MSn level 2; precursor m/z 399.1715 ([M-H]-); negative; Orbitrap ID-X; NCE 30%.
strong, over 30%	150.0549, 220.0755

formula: C25H24N2O3
smiles: COc1ccc(C(CNC(=O)c2cccc(OC)c2)c2c[nH]c3ccccc23)cc1
